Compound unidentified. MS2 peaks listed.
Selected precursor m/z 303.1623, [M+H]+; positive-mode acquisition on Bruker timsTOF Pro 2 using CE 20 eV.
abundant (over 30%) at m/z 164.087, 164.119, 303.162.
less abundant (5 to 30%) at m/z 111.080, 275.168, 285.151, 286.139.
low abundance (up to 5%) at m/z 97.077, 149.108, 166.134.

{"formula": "C16H19FN4O", "smiles": "Cc1c(NC2CCCN(c3ccccc3F)C2=O)cnn1C", "name": "3-[(1,5-dimethyl-1H-pyrazol-4-yl)amino]-1-(2-fluorophenyl)piperidin-2-one"}
